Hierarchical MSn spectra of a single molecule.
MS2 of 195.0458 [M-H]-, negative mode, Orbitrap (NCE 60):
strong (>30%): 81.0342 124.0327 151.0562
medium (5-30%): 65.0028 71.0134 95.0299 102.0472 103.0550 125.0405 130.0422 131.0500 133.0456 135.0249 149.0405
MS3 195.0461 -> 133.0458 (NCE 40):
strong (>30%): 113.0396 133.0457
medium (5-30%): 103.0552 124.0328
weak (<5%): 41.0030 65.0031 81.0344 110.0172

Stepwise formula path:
C10H8FO3- -(CH2O3)-> C9H6F-
1. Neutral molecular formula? C10H9FO3
2. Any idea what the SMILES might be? O=C(O)C1CCc2ccc(F)cc2O1
